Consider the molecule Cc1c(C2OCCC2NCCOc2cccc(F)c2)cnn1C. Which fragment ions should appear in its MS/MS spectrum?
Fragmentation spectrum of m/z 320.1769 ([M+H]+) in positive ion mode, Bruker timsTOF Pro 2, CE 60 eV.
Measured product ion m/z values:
80.0499|12 82.0657|17 91.0551|11 94.0660|18 95.0297|17 95.0608|20 106.0660|10 109.0455|24 109.0768|100 119.0617|16 121.0765|43 123.0925|37 132.0685|10 133.0768|30 134.0750|21 135.0923|18 148.0867|15 150.1032|20 162.1028|14
Collision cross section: 173.8
